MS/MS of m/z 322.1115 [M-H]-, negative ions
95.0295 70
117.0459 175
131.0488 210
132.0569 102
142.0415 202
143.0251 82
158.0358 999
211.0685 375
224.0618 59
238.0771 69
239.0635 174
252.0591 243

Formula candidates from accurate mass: C17H14FN5O (+1.7 ppm), C13H19F2NO6 (+2.3 ppm), C18H23Cl2N (-6.1 ppm), C12H21NO9 (-8.8 ppm), C14H24ClFNO2P (-9.1 ppm); 45 CHNOPSFCl formulas within 10 ppm. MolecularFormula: C17H14FN5O. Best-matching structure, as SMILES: O=C(Nc1ccccc1-c1nnnn1C1CC1)c1ccc(F)cc1. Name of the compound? N-[2-(1-cyclopropyl-1H-1,2,3,4-tetrazol-5-yl)phenyl]-4-fluorobenzamide. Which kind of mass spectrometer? Bruker timsTOF Pro 2. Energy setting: 40 eV. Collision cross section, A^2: 171.1.
